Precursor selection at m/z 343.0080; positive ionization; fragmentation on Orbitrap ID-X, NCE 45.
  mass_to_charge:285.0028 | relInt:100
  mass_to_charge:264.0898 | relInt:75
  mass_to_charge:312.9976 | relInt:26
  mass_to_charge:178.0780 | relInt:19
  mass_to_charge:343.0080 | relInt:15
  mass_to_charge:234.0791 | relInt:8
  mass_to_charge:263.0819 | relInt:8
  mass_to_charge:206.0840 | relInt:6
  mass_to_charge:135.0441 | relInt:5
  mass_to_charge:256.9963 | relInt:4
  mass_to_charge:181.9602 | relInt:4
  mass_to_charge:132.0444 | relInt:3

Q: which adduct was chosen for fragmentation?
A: [M+H]+
Q: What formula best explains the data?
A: C16H11BrN2O2
Q: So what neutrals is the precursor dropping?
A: CH2O (formaldehyde) to 312.9976; Br (a bromine radical) to 264.0898
Q: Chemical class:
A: Pyrazoles
Q: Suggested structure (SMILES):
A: Brc1cccc(-c2cc(-c3ccc4c(c3)OCO4)[nH]n2)c1
